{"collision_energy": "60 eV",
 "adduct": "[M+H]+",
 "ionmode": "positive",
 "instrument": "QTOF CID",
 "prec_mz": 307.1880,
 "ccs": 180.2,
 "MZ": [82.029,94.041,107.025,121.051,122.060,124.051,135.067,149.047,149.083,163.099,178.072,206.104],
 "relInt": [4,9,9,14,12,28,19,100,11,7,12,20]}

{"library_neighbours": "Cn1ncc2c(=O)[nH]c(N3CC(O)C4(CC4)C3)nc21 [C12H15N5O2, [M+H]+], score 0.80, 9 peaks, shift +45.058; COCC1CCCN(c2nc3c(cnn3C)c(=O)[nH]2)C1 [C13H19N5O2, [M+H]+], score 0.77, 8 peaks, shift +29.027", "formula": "C14H22N6O2", "fragments": "206.104 C9H12N5O+; 178.072 C7H8N5O+; 149.047 C6H5N4O+; 122.060 C7H8NO+; 121.051 C5H5N4+; 82.029 C4H4NO+", "smiles": "n1c(N(CC)CC(=O)NC(C)(C)C)[nH]c(=O)c2cnn(C)c12"}
